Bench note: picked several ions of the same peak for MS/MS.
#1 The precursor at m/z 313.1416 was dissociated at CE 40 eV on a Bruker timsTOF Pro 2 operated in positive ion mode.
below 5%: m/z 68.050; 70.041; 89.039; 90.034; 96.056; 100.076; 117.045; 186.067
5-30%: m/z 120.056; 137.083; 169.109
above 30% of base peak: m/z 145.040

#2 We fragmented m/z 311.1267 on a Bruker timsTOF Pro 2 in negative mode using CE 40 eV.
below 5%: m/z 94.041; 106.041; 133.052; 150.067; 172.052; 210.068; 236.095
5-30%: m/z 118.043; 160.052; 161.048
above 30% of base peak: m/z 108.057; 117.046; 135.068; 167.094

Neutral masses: 312.1343 from 313.1416 as [M+H]+; 312.1340 from 311.1267 as [M-H]-.
Question: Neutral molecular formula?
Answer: C15H16N6O2
Question: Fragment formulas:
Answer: from the [M-H]- precursor, 167.094 C7H11N4O-, 160.052 C8H6N3O-, 135.068 C6H7N4-, 117.046 C7H5N2-, 108.057 C5H6N3-
Question: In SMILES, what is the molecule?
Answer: c1n[nH]c(C2CC(OC)CN2C(=O)c2n[nH]c3ccccc23)n1
Question: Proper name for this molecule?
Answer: 3-[(2S,4R)-4-methoxy-2-(1H-1,2,4-triazol-5-yl)pyrrolidine-1-carbonyl]-1H-indazole
